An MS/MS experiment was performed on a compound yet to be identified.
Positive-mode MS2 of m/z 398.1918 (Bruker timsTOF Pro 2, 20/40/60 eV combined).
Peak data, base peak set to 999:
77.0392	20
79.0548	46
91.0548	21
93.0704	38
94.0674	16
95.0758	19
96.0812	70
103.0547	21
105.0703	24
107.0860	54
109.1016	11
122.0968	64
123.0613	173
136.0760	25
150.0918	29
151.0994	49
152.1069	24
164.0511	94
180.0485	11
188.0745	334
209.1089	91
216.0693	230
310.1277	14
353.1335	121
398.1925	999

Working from [M+H]+: M = 398.1918 - 1.0073 = 397.1845 Da.
Accurate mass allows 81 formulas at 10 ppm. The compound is C19H28FN3O3S (+2.5 ppm, 7 rings plus double bonds).
Interpretation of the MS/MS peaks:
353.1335 C17H22FN2O3S+, loss of dimethylamine or ethylamine (C2H7N)
216.0693 C9H14NO3S+, loss of C10H15FN2
209.1089 C11H14FN2O+, loss of C8H15NO2S
188.0745 C8H14NO2S+, loss of C11H15FN2O
164.0511 C9H7FNO+, loss of C10H22N2O2S
123.0613 C8H8F+, loss of C11H21N3O3S
96.0812 C6H10N+, loss of C13H19FN2O3S
Which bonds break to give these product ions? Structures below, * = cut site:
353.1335 *Cc1cc(CNC(=O)N2CCCC3(CCS(=O)(=O)C3)C2)ccc1F
216.0693 *C(=O)N1CCCC2(CCS(=O)(=O)C2)C1
209.1089 *C(=O)NCc1ccc(F)c(CN(C)C)c1
188.0745 *N1CCCC2(CCS(=O)(=O)C2)C1
These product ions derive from O=C(NCc1ccc(F)c(CN(C)C)c1)N1CCCC2(CCS(=O)(=O)C2)C1, molecular formula C19H28FN3O3S.
